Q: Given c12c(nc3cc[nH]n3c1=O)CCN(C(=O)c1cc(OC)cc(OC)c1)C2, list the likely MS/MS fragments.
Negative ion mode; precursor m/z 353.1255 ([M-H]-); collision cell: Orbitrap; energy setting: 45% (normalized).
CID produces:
41.9981|20 160.0509|100 180.0659|45 187.0618|4 353.1251|6
